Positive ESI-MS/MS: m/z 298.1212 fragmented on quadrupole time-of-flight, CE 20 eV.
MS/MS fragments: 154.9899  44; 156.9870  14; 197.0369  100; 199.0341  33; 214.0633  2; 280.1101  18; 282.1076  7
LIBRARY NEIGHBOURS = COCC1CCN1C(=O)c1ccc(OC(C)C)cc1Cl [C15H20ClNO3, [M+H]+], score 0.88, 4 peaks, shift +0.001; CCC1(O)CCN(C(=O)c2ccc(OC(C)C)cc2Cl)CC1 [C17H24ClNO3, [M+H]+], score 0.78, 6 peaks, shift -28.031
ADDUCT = [M+H]+
NEUTRAL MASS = 297.1132
CANDIDATE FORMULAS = C11H21FNO5P (-0.7 ppm), C15H20ClNO3 (+2.5 ppm), C11H24NO4PS (-8.2 ppm), C18H16FNO2 (-8.7 ppm), C9H18F2N5O2P (-9.1 ppm); 32 CHNOPSFCl formulas within 10 ppm
FORMULA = C15H20ClNO3
FRAGMENTS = 280.1101 C15H19ClNO2+; 197.0369 C10H10ClO2+; 154.9899 C7H4ClO2+
NEUTRAL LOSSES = H2O (water) to 280.1101
SMILES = CC(C)Oc1ccc(C(=O)NC2CC(C)(O)C2)c(Cl)c1
NAME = 2-chloro-4-(propan-2-yloxy)-N-[(1r,3s)-3-hydroxy-3-methylcyclobutyl]benzamide
